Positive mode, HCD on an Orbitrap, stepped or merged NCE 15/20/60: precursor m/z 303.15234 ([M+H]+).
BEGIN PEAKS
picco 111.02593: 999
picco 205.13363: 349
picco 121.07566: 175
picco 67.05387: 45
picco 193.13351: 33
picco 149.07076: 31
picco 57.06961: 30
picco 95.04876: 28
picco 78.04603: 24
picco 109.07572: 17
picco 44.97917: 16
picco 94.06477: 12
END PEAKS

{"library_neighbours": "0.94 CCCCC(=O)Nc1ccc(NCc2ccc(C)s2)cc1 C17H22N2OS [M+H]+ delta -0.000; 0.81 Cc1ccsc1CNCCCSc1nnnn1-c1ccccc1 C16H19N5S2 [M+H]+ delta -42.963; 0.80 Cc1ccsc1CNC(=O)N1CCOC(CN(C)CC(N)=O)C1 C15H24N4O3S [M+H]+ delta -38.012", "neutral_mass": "302.1453", "formula": "C17H22N2OS", "diagnostic_ions": "57.06961 = butyl cation", "rdbe": "8", "groups": "amide, aniline nitrogen, benzene ring, thiophene", "smiles": "c1cc(CNc2cccc(NC(=O)CC(C)C)c2)sc1C"}
